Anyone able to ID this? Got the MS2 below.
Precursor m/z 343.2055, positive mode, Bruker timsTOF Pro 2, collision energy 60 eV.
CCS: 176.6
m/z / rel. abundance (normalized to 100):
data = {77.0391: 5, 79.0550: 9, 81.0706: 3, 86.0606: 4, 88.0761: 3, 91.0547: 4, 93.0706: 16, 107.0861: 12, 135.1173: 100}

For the [M+H]+ case the neutral comes to 343.2055 - 1.0073 = 342.1982 Da.
Mass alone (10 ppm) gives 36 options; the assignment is C17H30N2O3S, error +1.5 ppm, RDBE 4.
What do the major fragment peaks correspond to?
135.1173 C10H15+, loss of C7H16N2O3S
107.0861 C8H11+, loss of C9H20N2O3S
93.0706 C7H9+, loss of C10H22N2O3S
88.0761 C4H10NO+, loss of C13H21NO2S
86.0606 C4H8NO+, loss of C13H23NO2S
79.0550 C6H7+, loss of C11H24N2O3S
Here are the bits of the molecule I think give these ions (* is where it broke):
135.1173 *C12CC3CC(CC(C3)C1)C2
88.0761 *N1CCOCC1
86.0606 *N1CCOCC1
Compound: N-[1-(adamantan-1-yl)propyl]morpholine-4-sulfonamide. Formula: C17H30N2O3S. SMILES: C12CC3CC(C1)CC(C(CC)NS(=O)(=O)N1CCOCC1)(C3)C2.
